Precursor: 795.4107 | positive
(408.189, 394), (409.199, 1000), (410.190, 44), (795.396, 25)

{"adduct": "[2M+Na]+", "neutral_mass": "386.2118", "formula": "C21H27FN4O2", "precursor_ion": "C42H54F2N8NaO4+", "instrument": "Bruker timsTOF Pro 2", "collision_energy": "20 eV", "ccs": "290.2"}
